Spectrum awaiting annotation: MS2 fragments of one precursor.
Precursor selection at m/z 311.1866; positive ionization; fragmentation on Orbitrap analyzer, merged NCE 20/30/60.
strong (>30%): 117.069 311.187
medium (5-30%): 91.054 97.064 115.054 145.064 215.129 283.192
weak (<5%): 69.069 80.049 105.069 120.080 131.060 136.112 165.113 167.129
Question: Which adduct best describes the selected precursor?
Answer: [M+H]+
Question: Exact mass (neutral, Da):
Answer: 310.1794
Question: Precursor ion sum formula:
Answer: C18H23N4O+
Question: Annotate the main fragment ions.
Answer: 145.064 C10H9O+; 117.069 C9H9+; 115.054 C9H7+
Question: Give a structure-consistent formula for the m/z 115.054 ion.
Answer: C9H7+
Question: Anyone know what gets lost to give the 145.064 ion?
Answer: C8H14N4
Question: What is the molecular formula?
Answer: C18H22N4O
Question: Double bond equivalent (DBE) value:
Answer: 10
Question: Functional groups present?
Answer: amide; benzene ring; piperidine
Question: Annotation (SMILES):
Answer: Cc1nc(C2CCN(C(=O)C3(c4ccccc4)CC3)CC2)n[nH]1
